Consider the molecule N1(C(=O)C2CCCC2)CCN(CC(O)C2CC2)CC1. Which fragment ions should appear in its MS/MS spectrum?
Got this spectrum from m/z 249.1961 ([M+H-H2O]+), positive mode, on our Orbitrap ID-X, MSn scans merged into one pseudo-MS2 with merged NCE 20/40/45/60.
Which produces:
(249.1961,100%)
(69.0695,72%)
(153.1383,37%)
(166.1225,15%)
(70.0649,7%)
(56.0493,7%)
(41.0385,6%)
(110.0961,4%)
